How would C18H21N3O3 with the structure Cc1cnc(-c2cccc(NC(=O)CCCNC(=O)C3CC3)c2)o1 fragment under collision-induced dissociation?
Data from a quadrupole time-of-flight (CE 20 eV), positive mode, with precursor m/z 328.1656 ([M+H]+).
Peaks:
m/e | Abundance | Ion
69.035 | 93 | C4H5O+
86.061 | 40 | C4H8NO+
87.045 | 56 | 
154.087 | 482 | C8H12NO2+
175.087 | 1000 | C10H11N2O+
242.129 | 390 | C14H16N3O+
260.139 | 44 | C14H18N3O2+
328.166 | 393 | C18H22N3O3+
